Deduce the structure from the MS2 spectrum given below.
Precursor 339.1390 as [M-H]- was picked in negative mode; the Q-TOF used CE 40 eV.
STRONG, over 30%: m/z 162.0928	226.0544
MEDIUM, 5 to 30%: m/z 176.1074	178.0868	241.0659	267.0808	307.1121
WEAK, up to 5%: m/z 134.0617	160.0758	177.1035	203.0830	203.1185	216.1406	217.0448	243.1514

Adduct [M-H]- -> M = 339.1390 + 1.0073 = 340.1463 Da
Formula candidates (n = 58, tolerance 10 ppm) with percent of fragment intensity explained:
C14H18F2N6O2 +1.0 ppm, 100%
C16H24N2O4S +1.8 ppm, 100%
C10H25N6O3PS +4.8 ppm, 100%
In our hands C16H24N2O4S and C14H18F2N6O2 covered the product ions equally; we went with C16H24N2O4S (+1.8 ppm, RDBE 6).
Top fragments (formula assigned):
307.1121 C15H19N2O3S-, loss of methanol (CH4O)
267.0808 C12H15N2O3S-, loss of C4H8O
241.0659 C10H13N2O3S-, loss of C6H10O
226.0544 C10H12NO3S-, loss of C6H11NO
217.0448 C11H9N2OS-, loss of C5H14O3
162.0928 C10H12NO-, loss of C6H11NO3S
Suggested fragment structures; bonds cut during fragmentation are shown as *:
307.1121 *CC1CCC1NS(=O)(=O)c1cccc(C(=O)N(C)CC)c1
241.0659 *NS(=O)(=O)c1cccc(C(=O)N(C)CC)c1
226.0544 *S(=O)(=O)c1cccc(C(=O)N(C)CC)c1
162.0928 *c1cccc(C(=O)N(C)CC)c1
This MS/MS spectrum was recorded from S(=O)(=O)(NC1CCC1COC)c1cccc(C(=O)N(C)CC)c1, which has the formula C16H24N2O4S.
